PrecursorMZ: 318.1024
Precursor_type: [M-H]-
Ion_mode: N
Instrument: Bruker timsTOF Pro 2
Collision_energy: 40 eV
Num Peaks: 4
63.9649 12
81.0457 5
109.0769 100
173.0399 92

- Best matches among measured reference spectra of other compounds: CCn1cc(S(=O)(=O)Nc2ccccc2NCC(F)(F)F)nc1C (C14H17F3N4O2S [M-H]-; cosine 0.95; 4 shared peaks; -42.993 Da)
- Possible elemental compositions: C14H17N5O2S (-1.9 ppm), C19H14FN3O (-7.6 ppm), C13H18FNO7 (+9.2 ppm); 54 CHNOPSFCl formulas within 10 ppm
- Predicted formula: C14H17N5O2S
- Give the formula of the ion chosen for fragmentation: C14H16N5O2S-
- MS2 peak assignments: 109.0769 C6H9N2-; 81.0457 C4H5N2-
- Best-matching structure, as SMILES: CCn1cc(S(=O)(=O)Nc2ccc3[nH]c(C)nc3c2)nc1C
